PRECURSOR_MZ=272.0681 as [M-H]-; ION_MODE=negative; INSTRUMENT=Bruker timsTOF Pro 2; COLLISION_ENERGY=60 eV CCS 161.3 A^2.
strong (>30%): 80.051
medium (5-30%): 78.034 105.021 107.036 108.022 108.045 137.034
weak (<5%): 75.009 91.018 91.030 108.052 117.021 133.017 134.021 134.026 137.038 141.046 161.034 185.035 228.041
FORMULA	C13H11N3O4
SMILES	Cn1ccc(C(=O)Nc2ccc([N+](=O)[O-])cc2)cc1=O
